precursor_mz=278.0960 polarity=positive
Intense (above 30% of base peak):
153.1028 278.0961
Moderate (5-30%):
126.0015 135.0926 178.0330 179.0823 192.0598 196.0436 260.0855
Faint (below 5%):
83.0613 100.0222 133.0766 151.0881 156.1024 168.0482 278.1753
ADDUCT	[M+H]+
NEUTRAL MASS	277.0885
FORMULA	C13H15N3O2S
NAME	(2S,3S)-2-(1-methyl-1H-pyrazol-4-yl)-N-(thiophen-3-yl)oxolane-3-carboxamide
SMILES	Cn1cc(C2OCCC2C(=O)Nc2ccsc2)cn1
INSTRUMENT	Bruker timsTOF Pro 2
COLLISION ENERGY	20 eV
CCS	169.5
